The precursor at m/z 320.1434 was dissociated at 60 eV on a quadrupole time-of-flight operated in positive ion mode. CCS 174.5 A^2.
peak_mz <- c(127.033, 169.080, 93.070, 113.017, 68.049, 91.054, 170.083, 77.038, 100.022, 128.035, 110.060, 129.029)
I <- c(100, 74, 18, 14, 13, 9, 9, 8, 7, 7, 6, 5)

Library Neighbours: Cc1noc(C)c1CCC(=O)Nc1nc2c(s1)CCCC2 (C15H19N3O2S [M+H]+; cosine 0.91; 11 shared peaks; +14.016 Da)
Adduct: [M+H]+
Formula: C16H21N3O2S
Precursor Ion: C16H22N3O2S+
Fragments: 169.080 C8H13N2S+, 127.033 C5H7N2S+, 113.017 C4H5N2S+, 110.060 C6H8NO+, 68.049 C4H6N+
Smiles: C(CC(=O)Nc1nc2c(s1)CC(C)CC2)c1c(C)noc1C
Name: 3-(3,5-dimethyl-1,2-oxazol-4-yl)-N-(6-methyl-4,5,6,7-tetrahydro-1,3-benzothiazol-2-yl)propanamide
